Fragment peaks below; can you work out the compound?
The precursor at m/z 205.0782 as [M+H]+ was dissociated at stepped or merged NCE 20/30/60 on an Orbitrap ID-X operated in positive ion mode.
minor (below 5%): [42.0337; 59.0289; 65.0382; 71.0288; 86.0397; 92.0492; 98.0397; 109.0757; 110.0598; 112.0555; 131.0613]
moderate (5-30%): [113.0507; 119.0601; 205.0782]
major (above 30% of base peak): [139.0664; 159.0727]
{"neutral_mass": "204.0710", "precursor_ion": "C8H11F2N2O2+", "fragments": "159.0727 C7H9F2N2+; 139.0664 C7H8FN2+; 119.0601 C7H7N2+; 113.0507 C5H6FN2+; 109.0757 C6H9N2+; 98.0397 C5H5FN+; 92.0492 C6H6N+", "neutral_losses": "CH2O2 (formic acid (or H2O + CO)) to 159.0727", "formula": "C8H10F2N2O2", "rdbe": "4", "groups": "carboxylic acid; pyrazole", "smiles": "Cc1cc(C(F)F)nn1C(C)C(=O)O"}
